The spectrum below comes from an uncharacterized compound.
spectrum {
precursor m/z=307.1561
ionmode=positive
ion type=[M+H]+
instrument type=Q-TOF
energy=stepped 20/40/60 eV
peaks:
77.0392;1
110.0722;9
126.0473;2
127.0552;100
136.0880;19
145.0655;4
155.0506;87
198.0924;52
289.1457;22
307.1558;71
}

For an [M+H]+ ion, the uncharged species has mass 307.1561 - 1.0073 = 306.1488 Da.
Candidate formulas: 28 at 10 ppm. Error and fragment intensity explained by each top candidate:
C15H19FN4O2 -1.2 ppm, 100%
C18H18N4O +2.5 ppm, 100%
C16H23N2O2P -2.9 ppm, 100%
C8H16F2N10O +3.8 ppm, 100%
C15H22N4OS -8.5 ppm, 100%
Parsimony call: C18H18N4O (+2.5 ppm, RDBE 12) beats C15H19FN4O2, which covers the fragments equally but needs more heteroatom kinds.
Consistent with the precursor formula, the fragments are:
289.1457 C18H17N4+, loss of water (H2O)
198.0924 C13H12NO+, loss of C5H7N3
155.0506 C11H7O+, loss of C7H12N4
136.0880 C7H10N3+, loss of C11H9NO
127.0552 C10H7+, loss of C8H12N4O
Fragments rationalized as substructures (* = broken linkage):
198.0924 *CCNC(=O)c1ccc2ccccc2c1
155.0506 *C(=O)c1ccc2ccccc2c1
136.0880 *CCNc1ccc(C)nn1
127.0552 *c1ccc2ccccc2c1
Best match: N-{2-[(6-methylpyridazin-3-yl)amino]ethyl}naphthalene-2-carboxamide (C18H18N4O), SMILES n1nc(NCCNC(=O)c2ccc3ccccc3c2)ccc1C
